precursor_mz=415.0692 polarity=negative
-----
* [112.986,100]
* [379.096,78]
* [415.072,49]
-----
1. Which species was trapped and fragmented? [M+Cl]-
2. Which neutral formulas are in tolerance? C18H18F2N2O3S (-2.2 ppm), C11H18FN6O6P (-3.0 ppm), C23H18ClFO2 (+4.9 ppm); 83 CHNOPSFCl formulas within 5 ppm
3. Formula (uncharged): C18H18F2N2O3S
4. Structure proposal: O=C(Nc1ccccc1)C1CCN(S(=O)(=O)c2cccc(F)c2F)CC1
5. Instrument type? Orbitrap ID-X
6. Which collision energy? NCE 15
